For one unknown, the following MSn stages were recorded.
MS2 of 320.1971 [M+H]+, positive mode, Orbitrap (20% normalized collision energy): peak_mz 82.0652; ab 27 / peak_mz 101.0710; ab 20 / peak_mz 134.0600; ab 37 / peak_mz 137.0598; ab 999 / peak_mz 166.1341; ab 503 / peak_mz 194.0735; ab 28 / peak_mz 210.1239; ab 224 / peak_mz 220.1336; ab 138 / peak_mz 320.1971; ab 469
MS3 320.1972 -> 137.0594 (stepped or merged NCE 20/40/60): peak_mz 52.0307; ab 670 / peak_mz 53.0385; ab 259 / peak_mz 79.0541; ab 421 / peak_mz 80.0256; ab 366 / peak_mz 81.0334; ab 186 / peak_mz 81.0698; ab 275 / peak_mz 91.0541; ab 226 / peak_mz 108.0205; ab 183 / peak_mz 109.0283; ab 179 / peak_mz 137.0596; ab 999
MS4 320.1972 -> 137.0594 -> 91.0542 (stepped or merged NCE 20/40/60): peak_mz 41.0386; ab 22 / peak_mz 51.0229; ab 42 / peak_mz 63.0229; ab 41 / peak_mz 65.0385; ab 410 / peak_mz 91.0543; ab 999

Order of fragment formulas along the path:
C17H26N3O3+ -(C9H17N3O)-> C8H9O2+ -(CH2O2)-> C7H7+
Formula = C17H25N3O3
Smiles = CCCc1occc1C(=O)N1CCC(N2CCCNC2=O)CC1
